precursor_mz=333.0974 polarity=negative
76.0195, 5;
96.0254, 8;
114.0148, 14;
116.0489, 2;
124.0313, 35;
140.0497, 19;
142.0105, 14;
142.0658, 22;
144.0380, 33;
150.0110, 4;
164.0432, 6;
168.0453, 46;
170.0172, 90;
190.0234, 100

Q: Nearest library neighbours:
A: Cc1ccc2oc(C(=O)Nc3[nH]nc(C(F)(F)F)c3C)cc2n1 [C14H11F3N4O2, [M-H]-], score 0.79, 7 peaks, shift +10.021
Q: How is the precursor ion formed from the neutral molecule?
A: [M-H]-
Q: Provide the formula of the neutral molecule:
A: C16H13F3N4O
Q: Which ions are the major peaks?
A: 190.0234 C6H3F3N3O-; 170.0172 C6H2F2N3O-; 168.0453 C11H6NO-; 144.0380 C5H4F2N3-; 142.0658 C10H8N-; 140.0497 C10H6N-; 124.0313 C5H3FN3-; 114.0148 C5H2F2N-
Q: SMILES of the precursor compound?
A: Cc1c(C(F)(F)F)n[nH]c1NC(=O)Cc1cnc2ccccc2c1
Q: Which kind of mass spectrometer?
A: Bruker timsTOF Pro 2
Q: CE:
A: 60 eV
Q: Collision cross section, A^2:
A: 176.6
